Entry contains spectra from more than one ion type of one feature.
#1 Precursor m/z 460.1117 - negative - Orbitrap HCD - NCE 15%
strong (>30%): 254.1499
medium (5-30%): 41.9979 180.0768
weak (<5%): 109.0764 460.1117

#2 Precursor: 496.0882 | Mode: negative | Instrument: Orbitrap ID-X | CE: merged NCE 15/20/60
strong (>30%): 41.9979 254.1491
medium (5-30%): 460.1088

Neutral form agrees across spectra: 461.1190 from 460.1117 as [M-H]-; 461.1188 from 496.0882 as [M+Cl]-.
{"formula": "C19H25ClFN3O5S", "fragments": "from the [M-H]- precursor, 254.1499 C12H20N3O3-; 41.9979 CNO-", "smiles": "CCC(C)C(NC(=O)OC(C)(C)C)c1nnc(S(=O)(=O)Cc2c(F)cccc2Cl)o1"}
